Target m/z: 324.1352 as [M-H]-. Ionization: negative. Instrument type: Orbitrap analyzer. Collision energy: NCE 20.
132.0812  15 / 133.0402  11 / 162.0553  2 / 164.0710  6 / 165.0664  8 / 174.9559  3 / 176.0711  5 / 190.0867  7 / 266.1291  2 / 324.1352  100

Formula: C18H19N3O3
Precursor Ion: C18H18N3O3-
Smiles: O=C(NCc1ccccn1)C1COCC(=O)N1Cc1ccccc1
